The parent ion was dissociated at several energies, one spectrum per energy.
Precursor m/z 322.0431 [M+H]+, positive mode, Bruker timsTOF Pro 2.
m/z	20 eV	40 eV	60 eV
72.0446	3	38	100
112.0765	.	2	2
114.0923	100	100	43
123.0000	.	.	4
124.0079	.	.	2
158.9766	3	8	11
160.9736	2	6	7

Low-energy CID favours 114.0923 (C6H12NO+), whereas high-energy CID favours 72.0446 (C3H6NO+).
FRAGMENTS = 158.9766 C7H5Cl2+, 114.0923 C6H12NO+, 72.0446 C3H6NO+
FORMULA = C13H17Cl2NO2S
SMILES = O=C(CCCS(=O)Cc1cc(Cl)ccc1Cl)N(C)C
